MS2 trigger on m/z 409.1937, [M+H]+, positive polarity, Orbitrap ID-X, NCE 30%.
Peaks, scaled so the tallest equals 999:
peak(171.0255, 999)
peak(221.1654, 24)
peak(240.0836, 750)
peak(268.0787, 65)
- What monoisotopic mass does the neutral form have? 408.1861
- Formula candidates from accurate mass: C13H28ClF3N6O3 (+0.2 ppm), C21H26F2N2O4 (+0.9 ppm), C19H31F3N2S2 (-4.0 ppm); 55 CHNOPSFCl formulas within 5 ppm
- Neutral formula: C21H26F2N2O4
- What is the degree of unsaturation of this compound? 9
- Structure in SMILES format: O=C(C1CCCN1C(=O)c1ccccc1OC(F)F)N1CC(C2CCOCC2)C1
